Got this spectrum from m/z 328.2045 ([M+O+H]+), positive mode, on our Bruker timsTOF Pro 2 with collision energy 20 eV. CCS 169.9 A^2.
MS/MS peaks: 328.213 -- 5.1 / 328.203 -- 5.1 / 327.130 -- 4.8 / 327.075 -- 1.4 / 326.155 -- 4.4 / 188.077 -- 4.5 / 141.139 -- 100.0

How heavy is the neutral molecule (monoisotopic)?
311.2031
Which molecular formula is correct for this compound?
C16H29N3OS
Structural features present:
tertiary amine, urea, thioether, pyrrolidine
Structure, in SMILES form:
CCSC1CCC(NC(=O)N2CCC(N3CCCC3)C2)C1
